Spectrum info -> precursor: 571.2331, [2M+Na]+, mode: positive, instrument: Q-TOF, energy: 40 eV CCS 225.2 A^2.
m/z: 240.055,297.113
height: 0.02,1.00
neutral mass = 274.1230
formula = C14H15FN4O
precursor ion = C28H30F2N8NaO2+
fragments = 297.113 C14H15FN4NaO+
rdbe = 9
